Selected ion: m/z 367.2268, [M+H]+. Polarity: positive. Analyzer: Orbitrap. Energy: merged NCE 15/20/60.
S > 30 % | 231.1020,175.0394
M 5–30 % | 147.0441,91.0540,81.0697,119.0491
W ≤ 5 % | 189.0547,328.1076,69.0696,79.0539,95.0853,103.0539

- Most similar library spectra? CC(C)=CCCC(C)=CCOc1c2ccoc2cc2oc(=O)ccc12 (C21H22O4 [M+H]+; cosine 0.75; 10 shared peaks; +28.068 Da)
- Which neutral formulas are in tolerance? C24H30O3 (+0.1 ppm), C17H30N6OS (-1.8 ppm), C16H34N2O5S (+1.9 ppm), C21H31FO4 (-3.0 ppm), C19H30F4O2 (+3.6 ppm); 17 CHNOPSFCl formulas within 5 ppm
- Which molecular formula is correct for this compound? C24H30O3
- Assign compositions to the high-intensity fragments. 231.1020 C14H15O3+; 175.0394 C10H7O3+; 147.0441 C9H7O2+; 119.0491 C8H7O+; 91.0540 C7H7+; 81.0697 C6H9+
- Anything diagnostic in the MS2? 91.0540 = benzyl/tropylium
- What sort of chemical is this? Lipids and lipid-like molecules > Prenol lipids > Terpene lactones
- Functional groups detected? benzene ring; prenyl
- Which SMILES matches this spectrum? CC(C)=CCCC(C)=CCOc1ccc2ccc(=O)oc2c1CC=C(C)C
- What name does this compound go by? O-geranylosthenol
- Known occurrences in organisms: Casimiroa greggii
